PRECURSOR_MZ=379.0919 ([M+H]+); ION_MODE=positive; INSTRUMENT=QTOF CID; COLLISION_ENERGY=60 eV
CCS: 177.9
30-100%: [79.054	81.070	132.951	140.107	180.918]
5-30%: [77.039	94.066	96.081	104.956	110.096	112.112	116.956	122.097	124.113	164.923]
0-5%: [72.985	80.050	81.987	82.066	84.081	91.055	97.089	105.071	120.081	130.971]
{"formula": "C15H23ClN2O3S2", "smiles": "CN(C)CC1COC2(CCCC2)CN1S(=O)(=O)c1sccc1Cl"}
